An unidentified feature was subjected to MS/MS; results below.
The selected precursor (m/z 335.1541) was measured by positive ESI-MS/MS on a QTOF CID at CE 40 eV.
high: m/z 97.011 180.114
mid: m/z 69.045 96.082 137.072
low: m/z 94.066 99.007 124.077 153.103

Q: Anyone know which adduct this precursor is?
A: [M+H]+
Q: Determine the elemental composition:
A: C16H22N4O2S
Q: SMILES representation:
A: Cc1noc(C2CCN(CC(=O)N(C)Cc3cccs3)CC2)n1
